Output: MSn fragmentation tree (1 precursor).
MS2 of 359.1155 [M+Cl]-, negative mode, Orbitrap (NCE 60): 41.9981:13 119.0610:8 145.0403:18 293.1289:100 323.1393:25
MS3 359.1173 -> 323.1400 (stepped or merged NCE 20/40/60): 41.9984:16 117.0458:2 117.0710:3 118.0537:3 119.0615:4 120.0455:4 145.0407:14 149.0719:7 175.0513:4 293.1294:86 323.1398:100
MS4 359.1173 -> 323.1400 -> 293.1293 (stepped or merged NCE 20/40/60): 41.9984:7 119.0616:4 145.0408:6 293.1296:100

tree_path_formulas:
C19H20ClN2O3- -(ClH)-> C19H19N2O3- -(CH2O)-> C18H17N2O2-
Formula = C19H20N2O3
Smiles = C1Cc2ncc(NC(=O)c3cccc(C4CCOC4)c3)cc2CO1
